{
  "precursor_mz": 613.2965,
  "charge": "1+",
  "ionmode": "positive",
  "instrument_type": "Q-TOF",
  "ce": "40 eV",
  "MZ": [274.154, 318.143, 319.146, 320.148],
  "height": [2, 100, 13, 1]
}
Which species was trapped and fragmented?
[2M+Na]+
Anyone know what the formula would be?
C14H21N3O4
Main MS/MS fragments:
318.143 C14H21N3NaO4+
